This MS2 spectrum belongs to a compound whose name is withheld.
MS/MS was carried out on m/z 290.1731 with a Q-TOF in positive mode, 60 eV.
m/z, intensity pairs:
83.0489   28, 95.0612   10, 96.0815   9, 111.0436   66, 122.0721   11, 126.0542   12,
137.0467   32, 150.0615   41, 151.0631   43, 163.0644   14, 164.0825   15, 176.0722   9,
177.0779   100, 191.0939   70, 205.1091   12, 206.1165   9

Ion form [M+H]+; neutral M computed as 290.1731 - 1.0073 = 289.1658.
Formula: C13H19N7O, +2.5 ppm, RDBE 8 (one of 15 candidates at 10 ppm).
Proposed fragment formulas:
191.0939 C9H11N4O+, loss of C4H9N3
177.0779 C8H9N4O+, loss of C5H11N3
164.0825 C8H10N3O+, loss of C5H10N4
151.0631 C6H7N4O+, loss of C7H13N3
137.0467 C5H5N4O+, loss of C8H15N3
Assigned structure COc1c(N)ncnc1N1CCC(Cn2cnnc2)CC1; molecular formula C13H19N7O.
